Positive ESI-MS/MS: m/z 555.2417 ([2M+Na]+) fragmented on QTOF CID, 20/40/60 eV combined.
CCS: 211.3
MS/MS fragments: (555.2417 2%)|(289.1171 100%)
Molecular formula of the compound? C13H18N2O4.
